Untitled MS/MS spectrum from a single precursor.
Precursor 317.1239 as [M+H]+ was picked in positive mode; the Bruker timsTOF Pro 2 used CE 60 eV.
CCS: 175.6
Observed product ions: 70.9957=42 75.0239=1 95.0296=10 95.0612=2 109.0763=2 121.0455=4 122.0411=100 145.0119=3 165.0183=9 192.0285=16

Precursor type [M+H]+; M(neutral) = 317.1239 - 1.0073 = 316.1166 Da.
Only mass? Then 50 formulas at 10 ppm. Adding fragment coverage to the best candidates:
C13H18F2N4OS -1.0 ppm, 100%
C16H17FN4S +2.6 ppm, 100%
C10H19F3N4O2S -4.6 ppm, 95%
C13H15F3N4O2 +6.1 ppm, 95%
Rather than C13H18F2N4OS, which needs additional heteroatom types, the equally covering C16H17FN4S is selected (+2.6 ppm, RDBE 10).
Identify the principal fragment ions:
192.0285 C10H7FNS+, loss of C6H11N3
95.0296 C6H4F+, loss of C10H14N4S
Bond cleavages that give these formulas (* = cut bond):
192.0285 *Cc1csc(-c2ccc(F)cc2)n1
95.0296 *c1ccc(F)cc1
Matched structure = {[2-(4-fluorophenyl)-1,3-thiazol-4-yl]methyl}[2-(4-methyl-1H-pyrazol-1-yl)ethyl]amine, C16H17FN4S, s1cc(CNCCn2cc(C)cn2)nc1-c1ccc(F)cc1
